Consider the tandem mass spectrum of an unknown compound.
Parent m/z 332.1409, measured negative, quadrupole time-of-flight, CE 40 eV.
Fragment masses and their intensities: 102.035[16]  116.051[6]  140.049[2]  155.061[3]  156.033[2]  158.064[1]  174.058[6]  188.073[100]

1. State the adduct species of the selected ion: [M-H]-
2. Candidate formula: C20H19N3O2
3. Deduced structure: CN1CC(C(=O)N(C)Cc2cccc(C#N)c2)c2ccccc2C1=O
